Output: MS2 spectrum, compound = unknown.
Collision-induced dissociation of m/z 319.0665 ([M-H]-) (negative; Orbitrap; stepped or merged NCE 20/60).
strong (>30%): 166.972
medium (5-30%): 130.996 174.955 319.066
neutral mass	320.0750
fragments	166.972 C8H4ClS-; 130.996 C8H3S-
formula	C16H17ClN2OS
rdbe	9
smiles	O=C(NC1CN2CCC1CC2)c1cc2cccc(Cl)c2s1
name	Encenicline
